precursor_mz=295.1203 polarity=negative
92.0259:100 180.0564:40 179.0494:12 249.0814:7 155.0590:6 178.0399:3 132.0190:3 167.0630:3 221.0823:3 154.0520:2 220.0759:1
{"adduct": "[M-H]-", "candidate_formulas": "C16H16N4O2 (+0.8 ppm), C8H21ClN8S (-7.6 ppm), C16H21FO2S (+10.0 ppm); 30 CHNOPSFCl formulas within 10 ppm", "formula": "C16H16N4O2", "smiles": "CCOC(=O)Nc1c(-c2ccc(C)cc2)nc2ncccn12", "instrument": "Bruker timsTOF Pro 2", "collision_energy": "60 eV", "ccs": "173.2"}
